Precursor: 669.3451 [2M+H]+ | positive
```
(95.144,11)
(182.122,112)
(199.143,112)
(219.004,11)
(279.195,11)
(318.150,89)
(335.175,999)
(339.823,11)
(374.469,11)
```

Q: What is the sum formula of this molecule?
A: C18H23FN2O3
Q: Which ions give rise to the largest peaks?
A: 318.150 C18H21FNO3+, 199.143 C10H19N2O2+
Q: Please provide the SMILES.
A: NC(=O)C1CCOC1C1CCN(C(=O)Cc2ccccc2F)CC1
Q: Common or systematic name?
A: (2R,3S)-2-{1-[2-(2-fluorophenyl)acetyl]piperidin-4-yl}oxolane-3-carboxamide
Q: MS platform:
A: Bruker timsTOF Pro 2
Q: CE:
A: 40 eV
Q: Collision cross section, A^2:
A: 253.8
